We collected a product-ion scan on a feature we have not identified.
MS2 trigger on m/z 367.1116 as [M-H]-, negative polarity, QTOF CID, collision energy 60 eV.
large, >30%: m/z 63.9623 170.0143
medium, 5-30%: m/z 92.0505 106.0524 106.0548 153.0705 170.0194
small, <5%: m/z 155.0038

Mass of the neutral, [M-H]- basis: 367.1116 + 1.0073 = 368.1189 Da
Accurate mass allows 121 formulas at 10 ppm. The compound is C20H20N2O3S (-1.6 ppm, 12 rings plus double bonds).
Product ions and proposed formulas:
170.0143 C6H6N2O2S-, loss of C14H13O
155.0038 C6H5NO2S-, loss of C14H14NO
92.0505 C6H6N-, loss of C14H13NO3S
63.9623 O2S-, loss of C20H19N2O
Note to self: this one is S(N)(=O)(=O)c1ccc(NCc2cc(-c3ccccc3)ccc2OC)cc1, C20H20N2O3S.
